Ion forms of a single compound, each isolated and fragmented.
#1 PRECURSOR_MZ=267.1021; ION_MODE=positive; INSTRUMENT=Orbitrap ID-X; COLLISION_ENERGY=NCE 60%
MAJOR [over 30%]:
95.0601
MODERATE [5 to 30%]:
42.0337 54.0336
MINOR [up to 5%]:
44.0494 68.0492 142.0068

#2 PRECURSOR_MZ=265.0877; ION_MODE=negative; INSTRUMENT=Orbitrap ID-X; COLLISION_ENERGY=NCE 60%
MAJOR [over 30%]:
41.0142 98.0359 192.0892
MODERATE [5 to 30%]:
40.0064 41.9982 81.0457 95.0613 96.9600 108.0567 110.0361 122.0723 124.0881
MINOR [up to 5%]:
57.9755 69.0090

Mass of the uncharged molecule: 266.0948 from 267.1021 as [M+H]+, 266.0950 from 265.0877 as [M-H]-.
Q: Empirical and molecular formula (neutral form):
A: C10H14N6OS
Q: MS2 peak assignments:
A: from the [M-H]- precursor, 122.0723 C6H8N3-, 95.0613 C5H7N2-, 81.0457 C4H5N2-, 41.9982 CNO-, 41.0142 CHN2-
Q: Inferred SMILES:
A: Cc1nnc(NC(=O)N(C)Cc2cnn(C)c2)s1
